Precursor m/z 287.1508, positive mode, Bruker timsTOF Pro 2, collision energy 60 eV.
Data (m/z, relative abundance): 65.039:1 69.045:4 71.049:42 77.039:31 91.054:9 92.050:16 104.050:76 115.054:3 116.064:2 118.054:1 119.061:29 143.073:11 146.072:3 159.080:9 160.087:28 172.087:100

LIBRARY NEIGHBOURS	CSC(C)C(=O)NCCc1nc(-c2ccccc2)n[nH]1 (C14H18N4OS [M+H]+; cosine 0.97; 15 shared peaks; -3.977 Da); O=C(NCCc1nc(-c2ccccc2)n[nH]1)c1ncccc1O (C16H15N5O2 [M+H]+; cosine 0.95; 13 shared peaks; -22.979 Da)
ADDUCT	[M+H]+
FORMULA	C15H18N4O2
PRECURSOR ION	C15H19N4O2+
FRAGMENTS	172.087 C10H10N3+, 160.087 C9H10N3+, 146.072 C8H8N3+, 92.050 C6H6N+, 77.039 C6H5+, 71.049 C4H7O+
DIAGNOSTIC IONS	77.039 = phenyl
SMILES	n1c(-c2ccccc2)n[nH]c1CCNC(=O)C1CCCO1
NAME	N-[2-(3-phenyl-1H-1,2,4-triazol-5-yl)ethyl]oxolane-2-carboxamide
